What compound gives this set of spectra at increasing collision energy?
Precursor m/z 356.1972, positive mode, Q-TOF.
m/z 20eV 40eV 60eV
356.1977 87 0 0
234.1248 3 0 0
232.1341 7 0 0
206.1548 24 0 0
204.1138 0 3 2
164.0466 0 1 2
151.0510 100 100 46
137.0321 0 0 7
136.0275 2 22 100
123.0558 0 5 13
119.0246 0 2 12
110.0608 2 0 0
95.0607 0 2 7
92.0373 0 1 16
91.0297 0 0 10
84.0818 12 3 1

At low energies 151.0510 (C7H7N2O2+) dominates the spectrum; 136.0275 (C6H4N2O2+) does so at high energies.
Adduct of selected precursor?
[M+H]+
Key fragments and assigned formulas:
206.1548 C13H20NO+, 151.0510 C7H7N2O2+, 136.0275 C6H4N2O2+, 123.0558 C6H7N2O+, 119.0246 C6H3N2O+, 92.0373 C5H4N2+, 91.0297 C5H3N2+, 84.0818 C5H10N+
Give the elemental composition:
C20H25N3O3
Best-matching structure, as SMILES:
COc1ncccc1NC(=O)N1CCC(Oc2c(C)cccc2C)CC1
Title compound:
4-(2,6-dimethylphenoxy)-N-(2-methoxypyridin-3-yl)piperidine-1-carboxamide
